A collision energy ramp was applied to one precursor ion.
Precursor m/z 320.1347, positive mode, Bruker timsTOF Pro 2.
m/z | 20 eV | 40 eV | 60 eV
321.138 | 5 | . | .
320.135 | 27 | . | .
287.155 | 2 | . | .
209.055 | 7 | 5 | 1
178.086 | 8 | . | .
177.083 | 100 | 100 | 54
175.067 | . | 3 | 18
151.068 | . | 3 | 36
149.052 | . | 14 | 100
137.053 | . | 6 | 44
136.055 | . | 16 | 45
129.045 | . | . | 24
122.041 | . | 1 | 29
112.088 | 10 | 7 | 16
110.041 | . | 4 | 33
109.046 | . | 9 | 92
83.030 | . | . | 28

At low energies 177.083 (C10H10FN2+) dominates the spectrum; 149.052 (C8H6FN2+) does so at high energies.
PRECURSOR_TYPE:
[M+H]+
For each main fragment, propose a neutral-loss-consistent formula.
177.083 C10H10FN2+, 175.067 C10H8FN2+, 151.068 C8H8FN2+, 149.052 C8H6FN2+, 129.045 C8H5N2+, 112.088 C5H10N3+, 109.046 C7H6F+
Formula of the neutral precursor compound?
C15H18FN5S
Library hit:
1-ethyl-2-{[(5-ethyl-4-methyl-4H-1,2,4-triazol-3-yl)sulfanyl]methyl}-4-fluoro-1H-1,3-benzodiazole
Write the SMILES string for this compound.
CCc1nnc(SCc2nc3c(F)cccc3n2CC)n1C
